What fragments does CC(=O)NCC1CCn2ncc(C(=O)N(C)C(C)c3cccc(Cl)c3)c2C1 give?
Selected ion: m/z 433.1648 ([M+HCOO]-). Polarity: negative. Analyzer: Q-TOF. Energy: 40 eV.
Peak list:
>30%: 328.1216, 387.1575. 5-30%: 116.0368, 151.0887, 187.0646, 232.0432, 249.1377, 288.0907, 330.1133, 331.0943, 345.1504, 346.1390.
